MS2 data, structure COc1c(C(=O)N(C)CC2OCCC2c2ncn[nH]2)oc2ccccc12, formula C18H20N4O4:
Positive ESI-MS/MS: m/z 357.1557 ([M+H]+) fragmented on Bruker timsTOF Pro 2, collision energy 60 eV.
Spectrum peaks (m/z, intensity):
76.0315 8
77.0392 2 C6H5+
89.0390 22 C7H5+
91.0550 20 C7H7+
95.0609 5 C5H7N2+
101.0392 4 C8H5+
104.0262 100 C5H2N3+
107.0486 2 C7H7O+
108.0560 3 C5H6N3+
110.0722 10 C5H8N3+
119.0500 6 C8H7O+
121.0291 7 C7H5O2+
122.0724 14 C6H8N3+
124.0878 4 C6H10N3+
132.0217 4
147.0457 16 C9H7O2+
150.0667 8 C7H8N3O+
152.0823 7 C7H10N3O+
160.0156 4
175.0400 56 C10H7O3+
